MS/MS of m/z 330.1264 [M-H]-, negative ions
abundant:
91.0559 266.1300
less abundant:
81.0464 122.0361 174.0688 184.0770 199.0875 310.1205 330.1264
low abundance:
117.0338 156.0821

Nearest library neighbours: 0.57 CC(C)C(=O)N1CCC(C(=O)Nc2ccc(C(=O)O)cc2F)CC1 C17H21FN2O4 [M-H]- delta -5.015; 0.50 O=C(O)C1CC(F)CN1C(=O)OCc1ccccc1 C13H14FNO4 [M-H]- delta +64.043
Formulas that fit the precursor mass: C17H18FN3O3 (+1.4 ppm), C14H23Cl2N5 (+1.9 ppm), C9H23ClFN7OS (-6.2 ppm), C13H24ClF2NO4 (-7.6 ppm); 53 CHNOPSFCl formulas within 10 ppm
What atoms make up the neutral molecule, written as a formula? C17H18FN3O3
Which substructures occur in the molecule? carboxylic acid; amide; benzene ring; pyrrolidine; pyrazole
Connectivity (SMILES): Cn1ncc(C(=O)O)c1C(=O)N1CC(F)C(Cc2ccccc2)C1
Instrument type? Bruker timsTOF Pro 2
Which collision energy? 20/40/60 eV combined
Collision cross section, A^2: 176.3
